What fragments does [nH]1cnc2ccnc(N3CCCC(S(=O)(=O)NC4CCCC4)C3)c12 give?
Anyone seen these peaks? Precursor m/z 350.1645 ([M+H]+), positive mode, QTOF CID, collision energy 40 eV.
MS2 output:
strong (>30%): 173.083 [C9H9N4+] 201.114 [C11H13N4+]
medium (5-30%): 147.067 [C7H7N4+]
